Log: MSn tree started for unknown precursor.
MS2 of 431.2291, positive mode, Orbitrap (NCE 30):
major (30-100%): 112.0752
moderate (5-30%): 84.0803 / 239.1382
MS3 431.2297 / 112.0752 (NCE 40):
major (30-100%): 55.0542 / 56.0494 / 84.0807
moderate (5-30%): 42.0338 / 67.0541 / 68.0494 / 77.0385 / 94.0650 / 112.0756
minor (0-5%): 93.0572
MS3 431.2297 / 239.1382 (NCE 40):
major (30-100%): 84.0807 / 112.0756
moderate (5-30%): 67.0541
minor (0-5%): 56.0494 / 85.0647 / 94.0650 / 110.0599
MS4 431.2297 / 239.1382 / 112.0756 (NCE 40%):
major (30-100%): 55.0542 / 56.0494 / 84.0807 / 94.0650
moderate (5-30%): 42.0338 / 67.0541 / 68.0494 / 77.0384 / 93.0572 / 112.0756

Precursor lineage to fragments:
C22H31N4O5+, minus C16H21N3O4 gives C6H10NO+
- Which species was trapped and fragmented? [M+H]+
- Anyone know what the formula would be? C22H30N4O5
- Deduced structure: CCOc1ccc(-c2noc(N3CCC(C(=O)NCC4CCCO4)CC3)n2)cc1OC
- What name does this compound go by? 1-[3-(4-ETHOXY-3-METHOXYPHENYL)-1,2,4-OXADIAZOL-5-YL]-N-[(OXOLAN-2-YL)METHYL]PIPERIDINE-4-CARBOXAMIDE
